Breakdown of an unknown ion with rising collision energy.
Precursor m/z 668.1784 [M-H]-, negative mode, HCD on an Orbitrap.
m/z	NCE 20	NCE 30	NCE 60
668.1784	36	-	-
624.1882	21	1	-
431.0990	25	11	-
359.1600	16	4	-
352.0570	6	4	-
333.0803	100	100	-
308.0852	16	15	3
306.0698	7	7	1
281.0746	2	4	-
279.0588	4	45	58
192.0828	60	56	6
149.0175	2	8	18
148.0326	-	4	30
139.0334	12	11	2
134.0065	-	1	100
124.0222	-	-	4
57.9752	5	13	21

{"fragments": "624.1882 C34H31FN5O2S2-, 192.0828 C11H11FNO-, 149.0175 C7H5N2S-, 139.0334 C6H7N2S-, 134.0065 C7H4NS-", "formula": "C35H32FN5O4S2", "smiles": "CN(C)CC#Cc1ccc(OCCCc2sc(N3CCc4cccc(C(=O)Nc5nc6ccccc6s5)c4C3)nc2C(=O)O)c(F)c1"}
